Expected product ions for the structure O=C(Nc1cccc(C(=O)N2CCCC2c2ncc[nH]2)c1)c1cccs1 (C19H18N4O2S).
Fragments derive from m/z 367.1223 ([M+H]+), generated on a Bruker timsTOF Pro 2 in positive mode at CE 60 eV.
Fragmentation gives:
minor, <5% at m/z 201.024.
intermediate, 5-30% at m/z 81.045 106.053 119.061 169.052 170.060 174.038 184.023 202.031 230.028.
dominant, >30% at m/z 110.991 121.077.
CCS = 186.4
